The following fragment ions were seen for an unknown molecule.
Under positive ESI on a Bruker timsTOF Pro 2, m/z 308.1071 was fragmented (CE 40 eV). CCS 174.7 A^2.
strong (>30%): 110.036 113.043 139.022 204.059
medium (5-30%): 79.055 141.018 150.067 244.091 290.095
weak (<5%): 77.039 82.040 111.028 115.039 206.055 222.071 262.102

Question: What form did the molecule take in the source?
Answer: [M+H]+
Question: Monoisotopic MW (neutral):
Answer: 307.0991
Question: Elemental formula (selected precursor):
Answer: C14H18N3O3S+
Question: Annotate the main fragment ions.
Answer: 139.022 C7H7OS+, 113.043 C6H9S+, 110.036 C4H4N3O+
Question: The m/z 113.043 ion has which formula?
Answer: C6H9S+
Question: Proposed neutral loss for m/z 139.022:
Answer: C7H11N3O2
Question: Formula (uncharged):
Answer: C14H17N3O3S
Question: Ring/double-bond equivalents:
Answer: 8
Question: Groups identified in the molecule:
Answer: carboxylic acid; amide; thiophene; pyrazole
Question: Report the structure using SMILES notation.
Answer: Cc1cc(C(=O)Nc2ccn(C(C)(C)C(=O)O)n2)sc1C
